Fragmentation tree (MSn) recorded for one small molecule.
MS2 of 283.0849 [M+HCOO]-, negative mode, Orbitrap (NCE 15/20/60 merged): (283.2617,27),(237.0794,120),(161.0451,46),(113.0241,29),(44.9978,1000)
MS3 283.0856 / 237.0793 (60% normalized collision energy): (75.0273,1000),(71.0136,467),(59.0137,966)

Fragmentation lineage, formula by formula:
C10H19O7S-, minus CH2O2 gives C9H17O5S-
Formula	C9H18O5S
Smiles	CC(C)SC1OC(CO)C(O)C(O)C1O
Name	IPTG
